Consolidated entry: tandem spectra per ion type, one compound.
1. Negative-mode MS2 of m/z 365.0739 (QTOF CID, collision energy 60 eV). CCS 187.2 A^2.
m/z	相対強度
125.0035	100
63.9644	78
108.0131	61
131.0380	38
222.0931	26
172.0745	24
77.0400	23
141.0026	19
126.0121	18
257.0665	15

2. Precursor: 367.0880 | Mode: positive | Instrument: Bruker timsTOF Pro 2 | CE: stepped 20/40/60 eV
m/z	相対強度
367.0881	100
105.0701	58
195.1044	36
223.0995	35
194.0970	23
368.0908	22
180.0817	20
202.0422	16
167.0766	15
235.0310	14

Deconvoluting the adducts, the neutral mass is 366.0812 from 365.0739 as [M-H]-; 366.0807 from 367.0880 as [M+H]+.
Give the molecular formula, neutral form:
C17H19ClN2O3S
Formula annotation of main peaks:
from the [M-H]- precursor, 222.0931 C15H12NO-, 141.0026 C6H5O2S-, 108.0131 C2H6NO2S-, 77.0400 C6H5-, 63.9644 O2S-
Output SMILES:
CN(C)S(=O)(=O)c1cc(NC(=O)CCc2ccccc2)ccc1Cl
